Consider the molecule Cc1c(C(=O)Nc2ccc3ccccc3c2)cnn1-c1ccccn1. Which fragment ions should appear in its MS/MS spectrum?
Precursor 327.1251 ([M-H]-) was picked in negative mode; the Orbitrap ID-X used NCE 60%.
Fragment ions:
64.0186,"42" "C4H2N-"
93.0452,"92" "C5H5N2-"
142.0654,"100"
158.0711,"12"
